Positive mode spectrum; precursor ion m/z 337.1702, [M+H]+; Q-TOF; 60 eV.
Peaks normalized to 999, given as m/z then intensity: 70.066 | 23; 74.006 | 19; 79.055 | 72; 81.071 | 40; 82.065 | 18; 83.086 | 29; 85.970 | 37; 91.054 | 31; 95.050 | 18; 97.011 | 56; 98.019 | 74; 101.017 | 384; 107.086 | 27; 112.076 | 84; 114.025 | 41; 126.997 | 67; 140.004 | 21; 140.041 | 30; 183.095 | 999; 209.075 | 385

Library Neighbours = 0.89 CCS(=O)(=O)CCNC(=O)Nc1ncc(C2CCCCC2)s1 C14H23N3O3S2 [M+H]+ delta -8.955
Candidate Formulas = C14H29N2O3PS (-2.2 ppm), C16H24N4O2S (+2.8 ppm), C13H23ClF2N6 (-3.4 ppm), C10H24ClF3N6O (-6.8 ppm); 42 CHNOPSFCl formulas within 10 ppm
Formula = C16H24N4O2S
Precursor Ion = C16H25N4O2S+
Smiles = O=C(N)CC1CC(NC(=O)Nc2ncc(C3CCCCC3)s2)C1
Name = 2-(3-{[(5-cyclohexyl-1,3-thiazol-2-yl)carbamoyl]amino}cyclobutyl)acetamide
